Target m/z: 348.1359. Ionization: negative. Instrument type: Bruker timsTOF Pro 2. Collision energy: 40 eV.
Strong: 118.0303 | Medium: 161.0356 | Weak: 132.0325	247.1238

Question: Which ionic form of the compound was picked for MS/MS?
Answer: [M-H]-
Question: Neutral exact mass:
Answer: 349.1426
Question: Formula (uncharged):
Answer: C20H19N3O3
Question: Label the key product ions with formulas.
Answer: 161.0356 C8H5N2O2-; 118.0303 C7H4NO-
Question: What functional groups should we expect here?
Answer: amide; benzene ring
Question: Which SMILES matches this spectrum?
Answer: O=C(COc1ccc(-c2nnco2)cc1)NC(c1ccccc1)C1CC1
